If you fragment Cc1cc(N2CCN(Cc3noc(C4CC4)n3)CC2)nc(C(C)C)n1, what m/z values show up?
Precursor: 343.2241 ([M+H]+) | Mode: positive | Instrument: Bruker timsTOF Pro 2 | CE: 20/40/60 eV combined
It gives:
135.0893 : 0.09
152.1191 : 0.14 <C8H14N3+>
162.1028 : 0.10 <C9H12N3+>
164.1191 : 0.17 <C9H14N3+>
178.1344 : 0.64 <C10H16N3+>
204.1501 : 0.33 <C12H18N3+>
233.1764 : 0.34 <C13H21N4+>
343.2243 : 1.00 <C18H27N6O+>
